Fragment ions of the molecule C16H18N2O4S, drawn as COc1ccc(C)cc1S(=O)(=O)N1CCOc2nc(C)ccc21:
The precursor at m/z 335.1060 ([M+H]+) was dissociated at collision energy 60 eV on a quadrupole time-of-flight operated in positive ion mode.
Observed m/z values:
78.0345 22
80.0501 658
93.0579 42
94.0658 325
108.0449 342
109.0528 999
121.0764 57
122.0605 284
123.0682 262
135.0560 71
149.0715 368
